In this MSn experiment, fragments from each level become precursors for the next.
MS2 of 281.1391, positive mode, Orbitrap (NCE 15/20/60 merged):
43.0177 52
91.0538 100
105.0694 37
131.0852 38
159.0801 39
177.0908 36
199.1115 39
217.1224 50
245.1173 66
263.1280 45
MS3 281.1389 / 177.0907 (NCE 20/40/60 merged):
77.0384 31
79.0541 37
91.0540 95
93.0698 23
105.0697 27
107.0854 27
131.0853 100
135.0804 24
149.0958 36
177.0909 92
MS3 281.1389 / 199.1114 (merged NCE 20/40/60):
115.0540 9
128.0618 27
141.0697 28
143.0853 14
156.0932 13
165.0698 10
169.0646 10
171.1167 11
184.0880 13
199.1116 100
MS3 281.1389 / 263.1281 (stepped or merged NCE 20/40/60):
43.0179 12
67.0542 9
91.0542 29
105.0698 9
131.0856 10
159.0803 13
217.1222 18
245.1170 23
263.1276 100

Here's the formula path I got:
C15H21O5+, minus C4H8O3 gives C11H13O2+
C15H21O5+, minus CH6O4 gives C14H15O+
C15H21O5+, minus H2O gives C15H19O4+
adduct	[M+H]+
formula	C15H20O5
name	Artemisitene
smiles	C=C1C(=O)OC2OC3(C)CCC4C(C)CCC1C24OO3
reported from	Artemisia carvifolia, Artemisia apiacea, Artemisia annua
